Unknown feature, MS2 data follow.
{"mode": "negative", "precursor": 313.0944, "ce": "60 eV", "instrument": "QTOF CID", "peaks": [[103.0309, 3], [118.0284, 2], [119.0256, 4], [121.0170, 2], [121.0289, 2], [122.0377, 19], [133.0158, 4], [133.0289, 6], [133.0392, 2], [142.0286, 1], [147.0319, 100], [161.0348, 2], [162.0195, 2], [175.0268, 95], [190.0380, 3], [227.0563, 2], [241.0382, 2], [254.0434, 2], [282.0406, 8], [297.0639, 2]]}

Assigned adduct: [M-H]-. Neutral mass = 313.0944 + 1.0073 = 314.1017 Da.
Tolerance 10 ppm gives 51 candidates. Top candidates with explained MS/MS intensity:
C15H14N4O4 +0.5 ppm, 100%
C10H15ClN8O2 +3.3 ppm, 99%
C9H15N8O3P +3.8 ppm, 100%
Tie-break: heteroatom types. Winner C15H14N4O4 (+0.5 ppm, RDBE 11); runner-up C9H15N8O3P needs more element kinds.
Observed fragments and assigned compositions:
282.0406 C13H6N4O4-, loss of C2H7
175.0268 C7H3N4O2-, loss of C8H10O2
147.0319 C6H3N4O-, loss of C9H10O3
133.0289 C8H5O2-, loss of C7H8N4O2
119.0256 C6H3N2O-, loss of C9H10N2O3
Pieces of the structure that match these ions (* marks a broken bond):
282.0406 *Oc1cc(O*)cc(C(=O)Nc2nnc(-c3ccoc3)[nH]2)c1
175.0268 *C(=O)Nc1nnc(-c2ccoc2)[nH]1
147.0319 *Nc1nnc(-c2ccoc2)[nH]1
Pretty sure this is COc1cc(OC)cc(C(=O)Nc2nnc(-c3ccoc3)[nH]2)c1 - formula checks out as C15H14N4O4.
